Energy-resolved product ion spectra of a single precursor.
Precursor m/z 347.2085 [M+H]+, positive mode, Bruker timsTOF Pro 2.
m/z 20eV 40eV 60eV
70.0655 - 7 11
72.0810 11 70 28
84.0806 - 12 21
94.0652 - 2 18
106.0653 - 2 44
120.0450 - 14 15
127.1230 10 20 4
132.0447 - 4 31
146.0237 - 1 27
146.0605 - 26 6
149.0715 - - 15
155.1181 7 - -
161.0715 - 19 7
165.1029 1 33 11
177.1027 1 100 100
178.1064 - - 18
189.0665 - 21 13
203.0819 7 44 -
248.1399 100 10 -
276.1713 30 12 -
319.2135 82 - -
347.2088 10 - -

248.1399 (C13H18N3O2+) is most intense at low collision energy but is overtaken by 177.1027 (C10H13N2O+) at high collision energy.
Formula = C18H26N4O3
Smiles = CCNC(=O)c1cccc(NC(=O)CN2CCCNC(=O)C2CC)c1
Name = N-ethyl-3-{2-[(2R)-2-ethyl-3-oxo-1,4-diazepan-1-yl]acetamido}benzamide
